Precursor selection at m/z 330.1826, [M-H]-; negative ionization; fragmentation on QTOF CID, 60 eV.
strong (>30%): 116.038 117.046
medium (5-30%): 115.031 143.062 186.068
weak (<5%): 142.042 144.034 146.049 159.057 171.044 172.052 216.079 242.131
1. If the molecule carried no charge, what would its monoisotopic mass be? 331.1896
2. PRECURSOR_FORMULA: C18H24N3O3-
3. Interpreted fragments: 186.068 C10H8N3O-, 117.046 C7H5N2-, 116.038 C7H4N2-
4. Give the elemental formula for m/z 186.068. C10H8N3O-
5. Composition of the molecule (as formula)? C18H25N3O3
6. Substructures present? amide, alcohol, methoxy, benzene ring, imidazole
7. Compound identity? N-(2,2-diethyl-3-methoxycyclobutyl)-2-(hydroxymethyl)-1H-1,3-benzodiazole-5-carboxamide
8. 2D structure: CCC1(CC)C(NC(=O)c2ccc3[nH]c(CO)nc3c2)CC1OC
